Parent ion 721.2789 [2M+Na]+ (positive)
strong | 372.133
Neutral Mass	349.1426
Formula	C20H19N3O3
Instrument	Bruker timsTOF Pro 2
Collision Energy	20 eV
Ccs	258.8
